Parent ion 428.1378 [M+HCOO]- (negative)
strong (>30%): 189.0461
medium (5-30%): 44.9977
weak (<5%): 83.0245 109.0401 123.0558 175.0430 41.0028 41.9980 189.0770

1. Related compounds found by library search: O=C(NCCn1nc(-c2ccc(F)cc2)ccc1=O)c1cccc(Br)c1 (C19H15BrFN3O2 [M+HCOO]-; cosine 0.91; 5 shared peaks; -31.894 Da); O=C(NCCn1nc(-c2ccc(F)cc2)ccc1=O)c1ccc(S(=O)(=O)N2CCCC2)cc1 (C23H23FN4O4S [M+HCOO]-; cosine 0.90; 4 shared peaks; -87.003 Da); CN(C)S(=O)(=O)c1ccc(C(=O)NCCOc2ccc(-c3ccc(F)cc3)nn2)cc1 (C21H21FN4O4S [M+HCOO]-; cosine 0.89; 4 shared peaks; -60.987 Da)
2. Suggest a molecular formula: C19H18FN5O3
3. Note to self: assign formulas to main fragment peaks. 123.0558 C6H7N2O-, 109.0401 C5H5N2O-
4. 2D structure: Cc1cc(=O)n(CC(=O)NCCn2nc(-c3ccc(F)cc3)ccc2=O)cn1
5. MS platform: Orbitrap ID-X
6. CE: 60% (normalized)
